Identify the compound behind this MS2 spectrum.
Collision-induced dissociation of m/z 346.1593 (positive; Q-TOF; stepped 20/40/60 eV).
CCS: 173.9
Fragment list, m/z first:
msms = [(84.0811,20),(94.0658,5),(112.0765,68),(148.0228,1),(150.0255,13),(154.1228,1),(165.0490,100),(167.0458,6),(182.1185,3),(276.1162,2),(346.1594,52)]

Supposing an [M+H]+ ion, M works out to 346.1593 - 1.0073 = 345.1520 Da.
Elemental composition C18H23N3O2S (+2.7 ppm, RDBE 9), picked from 59 formulas within 10 ppm.
Annotated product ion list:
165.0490 C8H9N2S+, loss of C10H15NO2
150.0255 C7H6N2S+, loss of C11H18NO2
112.0765 C6H10NO+, loss of C12H14N2OS
94.0658 C6H8N+, loss of C12H16N2O2S
84.0811 C5H10N+, loss of C13H14N2O2S; tetrahydropyridinium (piperidine type)
Likely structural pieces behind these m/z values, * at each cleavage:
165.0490 *N=c1sc2ccccc2n1C
150.0255 *N=c1sc2ccccc2n1*
84.0811 *C1CCN(*)CC1
Correct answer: C(CC)C(=O)N1CCC(C(=O)N=c2sc3ccccc3n2C)CC1 with formula C18H23N3O2S
